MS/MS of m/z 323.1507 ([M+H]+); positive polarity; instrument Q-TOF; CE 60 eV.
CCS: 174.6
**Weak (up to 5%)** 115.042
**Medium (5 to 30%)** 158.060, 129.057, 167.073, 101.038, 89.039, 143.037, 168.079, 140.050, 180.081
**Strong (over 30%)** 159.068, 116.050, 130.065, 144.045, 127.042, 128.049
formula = C18H18N4O2
name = N-[1-(cyclopropylmethyl)-1H-pyrazol-4-yl]-2-methoxyquinoline-4-carboxamide
smiles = COc1cc(C(=O)Nc2cnn(CC3CC3)c2)c2ccccc2n1
